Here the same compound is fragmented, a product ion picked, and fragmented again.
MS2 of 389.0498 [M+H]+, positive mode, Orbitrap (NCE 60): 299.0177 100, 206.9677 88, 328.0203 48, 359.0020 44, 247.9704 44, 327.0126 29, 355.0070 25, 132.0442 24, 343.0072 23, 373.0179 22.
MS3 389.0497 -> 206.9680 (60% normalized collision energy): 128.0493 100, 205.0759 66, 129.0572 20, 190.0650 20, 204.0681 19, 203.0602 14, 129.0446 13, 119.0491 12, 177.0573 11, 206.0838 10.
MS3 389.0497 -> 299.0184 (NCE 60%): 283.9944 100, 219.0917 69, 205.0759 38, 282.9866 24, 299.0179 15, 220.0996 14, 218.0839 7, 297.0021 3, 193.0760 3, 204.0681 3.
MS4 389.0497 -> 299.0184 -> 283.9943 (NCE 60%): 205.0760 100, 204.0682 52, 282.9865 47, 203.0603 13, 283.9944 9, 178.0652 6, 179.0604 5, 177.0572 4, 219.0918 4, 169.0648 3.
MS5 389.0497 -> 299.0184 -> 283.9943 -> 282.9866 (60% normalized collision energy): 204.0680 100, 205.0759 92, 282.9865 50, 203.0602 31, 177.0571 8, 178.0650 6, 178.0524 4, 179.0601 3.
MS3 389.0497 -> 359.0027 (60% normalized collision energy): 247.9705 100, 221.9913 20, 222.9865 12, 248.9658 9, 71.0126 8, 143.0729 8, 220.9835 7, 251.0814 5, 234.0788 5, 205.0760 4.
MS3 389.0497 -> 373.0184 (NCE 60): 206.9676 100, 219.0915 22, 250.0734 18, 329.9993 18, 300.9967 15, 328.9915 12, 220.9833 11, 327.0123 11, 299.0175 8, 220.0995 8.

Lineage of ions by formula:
C18H18BrN2O3+ -(C9H12NO3)-> C9H6BrN+
C18H18BrN2O3+ -(C3H6O3)-> C15H12BrN2+ -(CH3)-> C14H9BrN2+ -(H)-> C14H8BrN2+
C18H18BrN2O3+ -(C2H6)-> C16H12BrN2O3+
C18H18BrN2O3+ -(CH4)-> C17H14BrN2O3+
Q: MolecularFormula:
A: C18H17BrN2O3
Q: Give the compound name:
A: SGC-GAK-1
Q: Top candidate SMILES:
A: COc1cc(Nc2ccnc3ccc(Br)cc23)cc(OC)c1OC
